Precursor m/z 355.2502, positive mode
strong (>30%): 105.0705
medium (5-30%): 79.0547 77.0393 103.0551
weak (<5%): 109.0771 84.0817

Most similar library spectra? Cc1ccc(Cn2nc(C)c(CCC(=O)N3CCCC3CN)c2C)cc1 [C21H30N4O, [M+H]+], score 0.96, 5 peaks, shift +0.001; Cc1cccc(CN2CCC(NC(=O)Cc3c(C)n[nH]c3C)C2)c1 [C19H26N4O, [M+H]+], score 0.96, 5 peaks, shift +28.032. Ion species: [M+H]+. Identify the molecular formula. C21H30N4O. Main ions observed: 105.0705 C8H9+; 79.0547 C6H7+; 77.0393 C6H5+. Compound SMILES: C1CC(CN)CN1C(=O)CCc1c(C)nn(Cc2ccc(C)cc2)c1C. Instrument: Bruker timsTOF Pro 2. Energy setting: 60 eV. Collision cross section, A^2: 193.0.
